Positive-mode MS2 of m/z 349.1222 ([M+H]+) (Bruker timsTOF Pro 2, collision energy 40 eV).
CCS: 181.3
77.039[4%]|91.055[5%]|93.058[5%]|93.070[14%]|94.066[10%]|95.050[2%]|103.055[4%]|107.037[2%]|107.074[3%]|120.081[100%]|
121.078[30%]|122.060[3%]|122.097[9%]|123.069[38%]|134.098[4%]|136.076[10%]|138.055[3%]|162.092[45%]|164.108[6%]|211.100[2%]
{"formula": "C17H20N2O4S", "diagnostic_ions": "77.039 = phenyl", "rdbe": "9", "smiles": "C(C)(=O)Nc1cc(C)c(S(=O)(=O)Nc2cccc(OC)c2)c(C)c1"}
